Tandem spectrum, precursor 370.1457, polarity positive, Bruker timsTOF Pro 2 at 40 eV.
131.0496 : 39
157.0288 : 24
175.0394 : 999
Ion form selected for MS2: [M+H]+. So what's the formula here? C21H20FNO4. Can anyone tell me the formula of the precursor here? C21H21FNO4+. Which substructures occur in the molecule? carboxylic acid, tertiary amine, benzene ring, piperidine, furan, aryl fluoride. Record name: 5-{[4-(4-fluorophenoxy)piperidin-1-yl]methyl}-1-benzofuran-2-carboxylic acid. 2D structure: O=C(O)c1cc2cc(CN3CCC(Oc4ccc(F)cc4)CC3)ccc2o1.
